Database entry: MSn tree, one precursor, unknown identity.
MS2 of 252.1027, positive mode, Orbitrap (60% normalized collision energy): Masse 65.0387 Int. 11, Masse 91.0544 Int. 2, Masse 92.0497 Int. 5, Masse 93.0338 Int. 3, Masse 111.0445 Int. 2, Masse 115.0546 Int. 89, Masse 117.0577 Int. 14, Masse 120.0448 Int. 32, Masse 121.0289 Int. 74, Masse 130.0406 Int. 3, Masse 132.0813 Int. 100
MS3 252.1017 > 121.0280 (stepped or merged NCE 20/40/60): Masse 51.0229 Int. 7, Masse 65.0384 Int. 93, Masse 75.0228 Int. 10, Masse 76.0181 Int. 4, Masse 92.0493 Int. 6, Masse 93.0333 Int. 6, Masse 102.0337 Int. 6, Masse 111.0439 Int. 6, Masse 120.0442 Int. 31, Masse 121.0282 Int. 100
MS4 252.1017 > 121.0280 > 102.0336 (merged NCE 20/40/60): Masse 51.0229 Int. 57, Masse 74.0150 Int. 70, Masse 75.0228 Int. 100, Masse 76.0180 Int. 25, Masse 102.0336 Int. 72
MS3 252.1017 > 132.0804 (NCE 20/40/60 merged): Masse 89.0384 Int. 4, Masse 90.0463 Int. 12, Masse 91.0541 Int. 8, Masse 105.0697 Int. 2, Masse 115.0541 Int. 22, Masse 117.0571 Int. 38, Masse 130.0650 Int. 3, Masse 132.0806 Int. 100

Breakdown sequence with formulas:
C16H14NO2+ -(C9H9N)-> C7H5O2+
C16H14NO2+ -(C7H4O2)-> C9H10N+
adduct	[M+H]+
formula	C16H13NO2
smiles	Oc1ccccc1C1=NC2c3ccccc3CC2O1
